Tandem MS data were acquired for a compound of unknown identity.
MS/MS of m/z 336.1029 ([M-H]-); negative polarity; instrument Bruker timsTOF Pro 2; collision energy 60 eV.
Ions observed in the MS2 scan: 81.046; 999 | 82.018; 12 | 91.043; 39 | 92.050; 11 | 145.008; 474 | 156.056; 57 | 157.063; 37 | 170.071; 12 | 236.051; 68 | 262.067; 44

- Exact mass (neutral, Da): 337.1096
- Write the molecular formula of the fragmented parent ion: C15H18N3O4S-
- Write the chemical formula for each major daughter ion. 262.067 C12H12N3O2S-, 236.051 C10H10N3O2S-, 145.008 C4H5N2O2S-, 91.043 C6H5N-, 81.046 C4H5N2-
- Identify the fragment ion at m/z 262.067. C12H12N3O2S-
- Seeing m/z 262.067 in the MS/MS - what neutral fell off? C3H6O2
- Provide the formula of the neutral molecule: C15H19N3O4S
- Equivalents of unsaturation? 8
- Anyone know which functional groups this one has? carboxylic acid; aniline nitrogen; sulfonamide; benzene ring; pyrazole
- Structure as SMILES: C(c1ccc(NS(=O)(=O)c2ccnn2C)cc1)C(CC)C(=O)O
